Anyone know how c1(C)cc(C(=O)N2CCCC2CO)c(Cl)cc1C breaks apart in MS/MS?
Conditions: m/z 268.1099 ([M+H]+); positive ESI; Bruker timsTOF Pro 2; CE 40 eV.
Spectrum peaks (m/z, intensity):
77.0395=4%  103.0553=18%  139.0319=33%  167.0264=100%
CCS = 158.0
